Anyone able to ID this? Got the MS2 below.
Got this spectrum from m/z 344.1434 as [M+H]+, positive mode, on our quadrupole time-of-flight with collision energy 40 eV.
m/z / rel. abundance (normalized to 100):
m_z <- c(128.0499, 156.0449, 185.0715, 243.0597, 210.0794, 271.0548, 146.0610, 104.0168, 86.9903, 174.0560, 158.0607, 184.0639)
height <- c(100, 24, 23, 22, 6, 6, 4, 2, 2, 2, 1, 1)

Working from [M+H]+: M = 344.1434 - 1.0073 = 343.1361 Da.
Considering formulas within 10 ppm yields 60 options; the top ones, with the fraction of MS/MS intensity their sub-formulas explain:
C11H21N9S2 0.0 ppm, 100%
C18H21N3O2S +2.0 ppm, 100%
C13H16F3N7O -2.1 ppm, 98%
C13H22ClN7S +4.5 ppm, 100%
C11H18FN9OS +6.5 ppm, 100%
The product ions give C18H21N3O2S and C11H21N9S2 the same support; formula: C18H21N3O2S (+2.0 ppm, RDBE 10).
The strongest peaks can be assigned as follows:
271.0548 C14H11N2O2S+, loss of C4H11N
243.0597 C13H11N2OS+, loss of C5H11NO
210.0794 C13H10N2O+, loss of C5H12NOS
185.0715 C11H9N2O+, loss of C7H13NOS
156.0449 C10H6NO+, loss of C8H16N2OS
128.0499 C9H6N+, loss of C9H16N2O2S
Cleaved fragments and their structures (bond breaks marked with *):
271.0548 *C(=O)C1CSCN1C(=O)c1nccc2ccccc12
243.0597 *C1CSCN1C(=O)c1nccc2ccccc12
185.0715 *CN(*)C(=O)c1nccc2ccccc12
156.0449 *C(=O)c1nccc2ccccc12
Assigned: N-tert-butyl-3-(isoquinoline-1-carbonyl)-1,3-thiazolidine-4-carboxamide / C18H21N3O2S / CC(C)(C)NC(=O)C1CSCN1C(=O)c1nccc2ccccc12
